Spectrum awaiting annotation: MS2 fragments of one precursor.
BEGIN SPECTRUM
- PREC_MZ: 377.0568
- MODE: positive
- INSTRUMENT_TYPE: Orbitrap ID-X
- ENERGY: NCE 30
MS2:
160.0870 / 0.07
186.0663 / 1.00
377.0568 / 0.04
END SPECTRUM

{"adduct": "[M+H]+", "formula": "C17H14Cl2N4O2", "smiles": "c1(C(=O)Nc2cc(Cl)c(OC)c(Cl)c2)cnn(-c2ccccn2)c1C"}
